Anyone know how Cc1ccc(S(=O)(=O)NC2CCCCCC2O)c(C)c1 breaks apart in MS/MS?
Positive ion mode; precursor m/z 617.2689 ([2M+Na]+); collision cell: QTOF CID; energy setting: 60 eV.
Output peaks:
# high [30-100%]
320.1300 [C15H23NNaO3S+]
# mid [5-30%]
105.0717 / 169.0327 [C8H9O2S+]
# low [0-5%]
95.0847 [C7H11+]
